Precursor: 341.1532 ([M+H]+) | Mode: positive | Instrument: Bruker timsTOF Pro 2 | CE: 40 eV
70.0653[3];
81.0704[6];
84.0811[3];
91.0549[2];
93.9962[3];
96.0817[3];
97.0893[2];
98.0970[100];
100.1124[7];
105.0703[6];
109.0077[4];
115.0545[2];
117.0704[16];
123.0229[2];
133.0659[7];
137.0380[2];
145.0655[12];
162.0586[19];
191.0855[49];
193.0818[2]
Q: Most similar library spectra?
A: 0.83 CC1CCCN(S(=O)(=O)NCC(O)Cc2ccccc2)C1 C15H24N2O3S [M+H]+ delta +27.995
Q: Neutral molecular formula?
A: C16H24N2O4S
Q: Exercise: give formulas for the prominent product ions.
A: 162.0586 C6H12NO2S+, 145.0655 C10H9O+, 133.0659 C9H9O+, 117.0704 C9H9+, 98.0970 C6H12N+
Q: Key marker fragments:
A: 84.0811 = tetrahydropyridinium (piperidine type)
Q: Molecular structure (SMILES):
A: CC1CCCCN1S(=O)(=O)NCC(Cc1ccccc1)C(=O)O
